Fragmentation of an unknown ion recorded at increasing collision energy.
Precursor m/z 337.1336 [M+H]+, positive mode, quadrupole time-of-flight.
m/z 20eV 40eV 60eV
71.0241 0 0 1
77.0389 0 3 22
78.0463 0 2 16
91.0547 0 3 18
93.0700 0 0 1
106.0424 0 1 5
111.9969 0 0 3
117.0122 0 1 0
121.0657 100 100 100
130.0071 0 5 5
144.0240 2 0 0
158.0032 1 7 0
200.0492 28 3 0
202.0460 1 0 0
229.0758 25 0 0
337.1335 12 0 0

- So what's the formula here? C15H20N4O3S
- What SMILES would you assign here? c1(CNC(=O)CSc2n[nH]c(=O)n2CCC)ccc(OC)cc1
